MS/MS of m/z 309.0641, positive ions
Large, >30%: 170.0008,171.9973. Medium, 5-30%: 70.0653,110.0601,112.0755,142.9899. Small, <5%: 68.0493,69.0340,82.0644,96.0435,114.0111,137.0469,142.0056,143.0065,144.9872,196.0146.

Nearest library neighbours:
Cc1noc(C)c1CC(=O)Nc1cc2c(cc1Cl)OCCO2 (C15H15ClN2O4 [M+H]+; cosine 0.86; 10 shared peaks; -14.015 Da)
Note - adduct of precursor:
[M+H]+
What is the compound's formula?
C14H13ClN2O4
What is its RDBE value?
9
Elucidated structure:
Cc1noc(C)c1CC(=O)Nc1cc2c(cc1Cl)OCO2
Instrument:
Bruker timsTOF Pro 2
Which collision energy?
40 eV
CCS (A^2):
172.6
